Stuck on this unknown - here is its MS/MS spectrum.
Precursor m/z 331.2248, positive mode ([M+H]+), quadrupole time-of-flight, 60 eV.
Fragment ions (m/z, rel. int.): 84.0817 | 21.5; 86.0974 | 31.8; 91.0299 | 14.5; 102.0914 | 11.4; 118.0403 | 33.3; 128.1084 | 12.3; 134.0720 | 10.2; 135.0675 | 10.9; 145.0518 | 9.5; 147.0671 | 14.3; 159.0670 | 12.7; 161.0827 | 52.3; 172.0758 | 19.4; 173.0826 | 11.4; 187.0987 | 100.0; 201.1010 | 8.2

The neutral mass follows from [M+H]+ as 331.2248 - 1.0073 = 330.2175 Da.
With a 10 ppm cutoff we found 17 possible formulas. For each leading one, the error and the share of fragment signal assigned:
C17H26N6O +2.2 ppm, 100%
C19H32F2S -5.3 ppm, 47%
C12H26F4N6 +6.1 ppm, 28%
C16H30N2O5 +6.2 ppm, 79%
C18H31FO4 -9.4 ppm, 62%
Top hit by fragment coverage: C17H26N6O [+2.2 ppm, RDBE 8]
Fragment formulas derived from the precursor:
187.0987 C10H11N4+, loss of C7H16N2O
161.0827 C8H9N4+, loss of C9H18N2O
118.0403 C6H4N3+, loss of C11H23N3O
86.0974 C5H12N+, loss of C12H15N5O
84.0817 C5H10N+, loss of C12H17N5O
Fragment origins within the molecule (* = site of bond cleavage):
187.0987 *CCN(CC*)c1nc(C)cc(C#N)n1
118.0403 *c1nc(C)cc(C#N)n1
86.0974 *CCN(C*)CC
84.0817 *CCN(C*)CC
Candidate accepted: c1c(C)nc(N2CCN(CC3CN(CC)CCO3)CC2)nc1C#N, C17H26N6O.
